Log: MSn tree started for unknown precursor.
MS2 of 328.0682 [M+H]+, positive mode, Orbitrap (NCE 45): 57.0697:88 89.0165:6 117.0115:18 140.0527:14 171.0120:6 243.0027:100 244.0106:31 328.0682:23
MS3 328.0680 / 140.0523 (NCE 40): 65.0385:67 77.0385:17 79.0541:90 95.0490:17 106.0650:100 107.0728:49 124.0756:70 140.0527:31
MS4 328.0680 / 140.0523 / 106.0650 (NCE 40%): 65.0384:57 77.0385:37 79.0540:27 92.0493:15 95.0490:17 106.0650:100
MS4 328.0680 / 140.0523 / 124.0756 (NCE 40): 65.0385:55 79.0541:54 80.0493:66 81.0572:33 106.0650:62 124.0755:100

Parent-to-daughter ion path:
C14H16ClFN3OS+, minus C7H6ClFN2O gives C7H10NS+, minus H2S gives C7H8N+
Question: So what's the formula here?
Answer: C14H15ClFN3OS
Question: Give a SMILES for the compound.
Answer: CC(C)(C)C(=O)c1sc(Nc2ccc(F)c(Cl)c2)nc1N
